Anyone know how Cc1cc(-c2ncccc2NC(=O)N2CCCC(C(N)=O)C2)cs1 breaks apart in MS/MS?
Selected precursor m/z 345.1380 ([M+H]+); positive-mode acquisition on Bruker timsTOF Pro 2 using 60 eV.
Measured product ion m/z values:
- +++ (30-100%): 199.033 [C11H7N2S+] 217.044 [C11H9N2OS+]
- ++ (5-30%): 84.081 [C5H10N+] 155.061 156.068 171.056 [C10H7N2O+] 172.022 [C10H6NS+] 173.028 [C10H7NS+] 174.031 184.064 [C11H8N2O+] 198.025 [C11H6N2S+] 202.020 [C10H6N2OS+]
